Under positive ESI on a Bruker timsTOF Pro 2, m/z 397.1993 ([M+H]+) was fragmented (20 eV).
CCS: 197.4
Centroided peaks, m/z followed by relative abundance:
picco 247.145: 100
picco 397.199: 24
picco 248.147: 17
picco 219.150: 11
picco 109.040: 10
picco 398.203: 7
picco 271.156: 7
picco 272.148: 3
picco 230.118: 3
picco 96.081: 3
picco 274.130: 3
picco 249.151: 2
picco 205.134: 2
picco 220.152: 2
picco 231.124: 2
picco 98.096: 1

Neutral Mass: 396.1910
Formula: C20H24N6O3
Rdbe: 12
Smiles: Cn1cc(-c2nc(C3CCCCCN3C(=O)c3noc4c3CCCC4)no2)cn1
